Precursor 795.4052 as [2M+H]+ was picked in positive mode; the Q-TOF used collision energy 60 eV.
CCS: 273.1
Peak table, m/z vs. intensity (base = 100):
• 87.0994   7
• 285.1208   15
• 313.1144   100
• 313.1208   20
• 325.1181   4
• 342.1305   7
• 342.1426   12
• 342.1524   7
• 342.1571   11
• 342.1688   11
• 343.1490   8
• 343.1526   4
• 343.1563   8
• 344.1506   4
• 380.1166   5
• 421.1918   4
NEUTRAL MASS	397.2002
FORMULA	C22H27N3O4
PRECURSOR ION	C44H55N6O8+
SMILES	COc1cc(OC)cc(-c2cccc(NC(=O)C3CC(=O)N(C(C)(C)C)C3)n2)c1
